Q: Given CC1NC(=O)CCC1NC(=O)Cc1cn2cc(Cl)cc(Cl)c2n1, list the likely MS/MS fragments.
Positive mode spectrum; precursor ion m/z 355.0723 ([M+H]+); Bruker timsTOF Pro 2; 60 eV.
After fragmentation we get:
|mz|intensity|annotation|
|---:|---:|---:|
|198.9828|100|C8H5Cl2N2+|
|172.9671|65||
|226.9776|14|C9H5Cl2N2O+|
|145.9563|10||
|136.9909|6||
|112.0753|6|C6H10NO+|
|84.0803|4|C5H10N+|
|164.0134|4||
|227.9856|3||
|225.9935|2|C9H6Cl2N3+|
CCS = 178.1
